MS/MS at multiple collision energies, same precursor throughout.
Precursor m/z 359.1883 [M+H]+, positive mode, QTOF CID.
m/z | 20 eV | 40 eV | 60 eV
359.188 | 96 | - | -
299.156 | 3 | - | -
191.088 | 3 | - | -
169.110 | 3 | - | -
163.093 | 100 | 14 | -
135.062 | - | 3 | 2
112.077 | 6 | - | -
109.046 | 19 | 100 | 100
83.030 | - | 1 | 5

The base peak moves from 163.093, C11H12F+, at the lowest energy to 109.046, C7H6F+, at the highest.
FRAGMENTS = 163.093 C11H12F+, 109.046 C7H6F+
FORMULA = C19H23FN4O2
SMILES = COC1CN(C(=O)C2(Cc3cccc(F)c3)CCC2)CC1c1c[nH]nn1
